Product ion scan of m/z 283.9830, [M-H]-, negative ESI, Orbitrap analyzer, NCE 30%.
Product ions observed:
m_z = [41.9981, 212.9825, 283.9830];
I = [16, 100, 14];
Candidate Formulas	C7H10ClFN3O2PS (-0.4 ppm), C6H12Cl2F2NO3P (+1.0 ppm), C11H5F2NO4S (-1.6 ppm), C8H12ClNO4S2 (+2.3 ppm), C10H3F3N3O2P (-4.3 ppm); 19 CHNOPSFCl formulas within 5 ppm
Formula	C11H5F2NO4S
Fragments	212.9825 C9H3F2O2S-, 41.9981 CNO-
Smiles	c1c(C=C2SC(=O)NC2=O)ccc2c1OC(F)(F)O2
